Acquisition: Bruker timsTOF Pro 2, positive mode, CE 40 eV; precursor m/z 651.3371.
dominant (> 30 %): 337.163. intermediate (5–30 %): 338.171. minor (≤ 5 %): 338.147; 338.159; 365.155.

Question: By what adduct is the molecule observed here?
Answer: [2M+Na]+
Question: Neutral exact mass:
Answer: 314.1743
Question: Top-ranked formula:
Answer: C17H22N4O2
